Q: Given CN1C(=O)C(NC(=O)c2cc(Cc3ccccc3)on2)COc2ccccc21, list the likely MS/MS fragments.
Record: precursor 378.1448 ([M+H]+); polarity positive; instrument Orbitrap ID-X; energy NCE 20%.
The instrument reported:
    124.0755 / 1.00 (C7H10NO+)
    255.0765 / 0.45 (C14H11N2O3+)
    148.0756 / 0.09 (C9H10NO+)
    378.1449 / 0.06 (C21H20N3O4+)
    156.0807 / 0.02
    91.0542 / 0.02 (C7H7+)
